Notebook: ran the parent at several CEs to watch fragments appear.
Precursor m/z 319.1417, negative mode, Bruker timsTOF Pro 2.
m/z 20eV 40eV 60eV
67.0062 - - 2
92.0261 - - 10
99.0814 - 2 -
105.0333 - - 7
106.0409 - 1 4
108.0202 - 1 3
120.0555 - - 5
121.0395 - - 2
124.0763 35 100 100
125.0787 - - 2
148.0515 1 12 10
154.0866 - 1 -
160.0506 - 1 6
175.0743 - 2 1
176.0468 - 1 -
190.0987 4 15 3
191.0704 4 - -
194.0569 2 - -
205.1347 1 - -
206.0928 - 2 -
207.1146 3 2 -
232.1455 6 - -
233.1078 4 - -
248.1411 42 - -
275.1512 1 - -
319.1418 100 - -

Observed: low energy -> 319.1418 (C15H19N4O4-) base peak; high energy -> 124.0763 (C7H10NO-) base peak.
adduct: [M-H]-
fragments: 148.0515 C7H6N3O-; 124.0763 C7H10NO-
formula: C15H20N4O4
smiles: CC(C)(C)c1cc(C(=O)Nc2cnn(C(C)(C)C(=O)O)c2)no1
name: 2-[4-(5-tert-butyl-1,2-oxazole-3-amido)-1H-pyrazol-1-yl]-2-methylpropanoic acid
